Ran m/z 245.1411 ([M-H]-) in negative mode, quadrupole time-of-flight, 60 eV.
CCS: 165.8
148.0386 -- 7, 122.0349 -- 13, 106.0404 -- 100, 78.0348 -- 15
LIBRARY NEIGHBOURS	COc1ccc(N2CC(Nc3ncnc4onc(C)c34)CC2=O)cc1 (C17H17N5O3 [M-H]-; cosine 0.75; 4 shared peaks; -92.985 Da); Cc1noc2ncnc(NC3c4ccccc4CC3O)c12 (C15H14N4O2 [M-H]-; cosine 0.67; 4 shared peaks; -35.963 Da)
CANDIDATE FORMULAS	C13H18N4O (+1.3 ppm), C8H18F4N4 (+6.6 ppm), C12H22O5 (+6.7 ppm); 7 CHNOPSFCl formulas within 10 ppm
FORMULA	C13H18N4O
FRAGMENTS	148.0386 C6H4N4O-
SMILES	CCC1(c2noc(-c3cc(C)[nH]n3)n2)CCCC1
